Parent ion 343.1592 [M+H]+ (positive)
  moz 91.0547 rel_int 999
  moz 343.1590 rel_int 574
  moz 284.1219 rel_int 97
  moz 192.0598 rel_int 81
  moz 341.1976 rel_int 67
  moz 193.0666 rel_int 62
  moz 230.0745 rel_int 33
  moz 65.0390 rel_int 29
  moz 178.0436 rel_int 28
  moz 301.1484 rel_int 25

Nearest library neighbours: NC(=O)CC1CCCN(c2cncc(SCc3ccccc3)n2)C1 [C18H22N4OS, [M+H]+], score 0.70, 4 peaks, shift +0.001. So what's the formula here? C18H22N4OS. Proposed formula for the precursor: C18H23N4OS+. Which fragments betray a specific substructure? 91.0547 = benzyl/tropylium. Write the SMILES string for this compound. CC(=O)NC1CCN(c2cncc(SCc3ccccc3)n2)CC1. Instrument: Bruker timsTOF Pro 2. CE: 20/40/60 eV combined. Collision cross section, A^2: 177.0.
